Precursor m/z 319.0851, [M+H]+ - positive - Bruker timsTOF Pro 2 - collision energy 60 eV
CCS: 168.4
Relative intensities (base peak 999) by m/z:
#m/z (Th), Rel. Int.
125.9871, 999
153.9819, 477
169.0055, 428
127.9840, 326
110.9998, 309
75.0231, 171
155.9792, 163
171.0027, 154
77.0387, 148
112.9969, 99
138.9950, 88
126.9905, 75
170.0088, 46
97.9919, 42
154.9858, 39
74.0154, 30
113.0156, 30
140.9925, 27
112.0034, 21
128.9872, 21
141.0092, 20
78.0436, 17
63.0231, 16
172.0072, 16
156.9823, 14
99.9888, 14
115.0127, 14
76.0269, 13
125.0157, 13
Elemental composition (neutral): C16H15ClN2O3
Identify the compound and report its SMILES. COc1cccc(Cl)c1C(=O)N1CC(C)Oc2ncccc21
